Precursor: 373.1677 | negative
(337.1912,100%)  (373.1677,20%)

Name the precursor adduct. [M+Cl]-. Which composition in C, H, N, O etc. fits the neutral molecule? C21H26N2O2. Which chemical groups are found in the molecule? amide, benzene ring. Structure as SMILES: Cc1ccc(NC(=O)CCCC(=O)Nc2ccc(C)c(C)c2)cc1C. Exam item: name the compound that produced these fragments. N,N'-bis(3,4-dimethylphenyl)pentanediamide. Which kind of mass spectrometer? Orbitrap ID-X. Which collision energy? NCE 20.
